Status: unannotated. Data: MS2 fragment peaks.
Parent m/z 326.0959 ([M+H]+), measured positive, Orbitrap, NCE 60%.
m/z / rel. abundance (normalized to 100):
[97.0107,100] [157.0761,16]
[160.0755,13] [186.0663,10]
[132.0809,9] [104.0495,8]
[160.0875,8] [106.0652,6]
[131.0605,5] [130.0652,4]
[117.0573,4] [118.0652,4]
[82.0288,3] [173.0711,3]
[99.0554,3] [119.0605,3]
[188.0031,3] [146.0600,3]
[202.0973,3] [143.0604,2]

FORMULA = C17H15N3O2S
SMILES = c1csc(Cc2nc(C3CC(=O)N(c4ccccc4)C3)no2)c1
